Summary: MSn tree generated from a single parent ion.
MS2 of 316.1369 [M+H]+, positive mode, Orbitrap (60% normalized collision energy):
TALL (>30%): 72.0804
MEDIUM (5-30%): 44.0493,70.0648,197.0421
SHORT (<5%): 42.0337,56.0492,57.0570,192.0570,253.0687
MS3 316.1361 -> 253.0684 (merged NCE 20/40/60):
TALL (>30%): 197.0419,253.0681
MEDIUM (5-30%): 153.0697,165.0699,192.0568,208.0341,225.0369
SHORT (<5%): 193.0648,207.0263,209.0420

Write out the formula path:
C18H22NO2S+ -(C2H9NO)-> C16H13OS+
{"formula": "C18H21NO2S", "name": "6-[2-(dimethylamino)ethoxy]-10,11-dihydrodibenzo[b,f]thiepin-10-ol", "smiles": "CN(C)CCOc1cccc2c1Sc1ccccc1CC2O"}
